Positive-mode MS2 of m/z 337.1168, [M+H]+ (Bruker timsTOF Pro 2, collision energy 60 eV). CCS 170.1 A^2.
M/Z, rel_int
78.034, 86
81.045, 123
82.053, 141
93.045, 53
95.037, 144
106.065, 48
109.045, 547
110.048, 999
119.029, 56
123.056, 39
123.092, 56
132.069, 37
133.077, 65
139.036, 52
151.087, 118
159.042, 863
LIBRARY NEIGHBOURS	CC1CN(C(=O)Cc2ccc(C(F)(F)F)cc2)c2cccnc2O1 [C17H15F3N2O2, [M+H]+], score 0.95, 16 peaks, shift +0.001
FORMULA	C17H15F3N2O2
PRECURSOR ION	C17H16F3N2O2+
SMILES	CC1CN(C(=O)Cc2ccccc2C(F)(F)F)c2cccnc2O1
